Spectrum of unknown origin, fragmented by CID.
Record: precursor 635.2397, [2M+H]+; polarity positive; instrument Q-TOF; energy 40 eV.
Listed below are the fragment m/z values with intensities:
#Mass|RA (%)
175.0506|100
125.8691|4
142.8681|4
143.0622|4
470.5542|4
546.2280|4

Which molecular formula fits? C19H15N3O2. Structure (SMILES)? Cc1ccn(CC(=O)Nc2cccc3ccccc23)c(=O)c1C#N.
